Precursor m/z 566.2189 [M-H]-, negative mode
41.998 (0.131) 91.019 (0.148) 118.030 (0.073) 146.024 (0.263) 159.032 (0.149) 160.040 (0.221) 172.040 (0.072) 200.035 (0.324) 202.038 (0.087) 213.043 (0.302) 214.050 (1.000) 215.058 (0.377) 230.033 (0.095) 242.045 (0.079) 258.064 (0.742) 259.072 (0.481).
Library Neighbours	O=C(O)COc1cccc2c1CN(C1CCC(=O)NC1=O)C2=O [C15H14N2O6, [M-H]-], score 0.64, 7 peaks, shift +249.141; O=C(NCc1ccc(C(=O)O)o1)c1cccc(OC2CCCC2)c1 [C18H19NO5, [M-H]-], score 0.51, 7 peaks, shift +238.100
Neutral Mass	567.2282
Candidate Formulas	C29H36F3NO5S (-0.8 ppm), C32H30FN5O4 (-3.5 ppm), C23H33N7O10 (-4.8 ppm); 213 CHNOPSFCl formulas within 5 ppm
Formula	C32H30FN5O4
Diagnostic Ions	41.998 = cyanate
Name	Mezigdomide
Smiles	N#Cc1ccc(N2CCN(Cc3ccc(COc4cccc5c4CN(C4CCC(=O)NC4=O)C5=O)cc3)CC2)c(F)c1
Instrument	Orbitrap ID-X, MSn scans merged into one pseudo-MS2
Collision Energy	stepped or merged NCE 20/30/40/60
